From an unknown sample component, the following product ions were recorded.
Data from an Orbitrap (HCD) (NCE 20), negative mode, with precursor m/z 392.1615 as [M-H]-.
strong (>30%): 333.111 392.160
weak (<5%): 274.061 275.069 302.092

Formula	C22H23N3O4
Class	Diazanaphthalenes / Benzodiazines
Smiles	C#Cc1cccc(Nc2ncnc3cc(OCCOC)c(OCCOC)cc23)c1
Name	Erlotinib
